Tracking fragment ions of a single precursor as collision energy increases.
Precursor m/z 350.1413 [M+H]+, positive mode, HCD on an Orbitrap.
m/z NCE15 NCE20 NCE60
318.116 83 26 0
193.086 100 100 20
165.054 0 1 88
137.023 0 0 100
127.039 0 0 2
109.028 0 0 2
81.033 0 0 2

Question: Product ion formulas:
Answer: 318.116 C17H20NO3S+, 193.086 C11H13O3+, 165.054 C9H9O3+
Question: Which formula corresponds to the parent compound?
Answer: C18H23NO4S
Question: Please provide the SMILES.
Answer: CCOc1ccc(C(=O)NCC(OC)c2ccsc2)cc1OCC
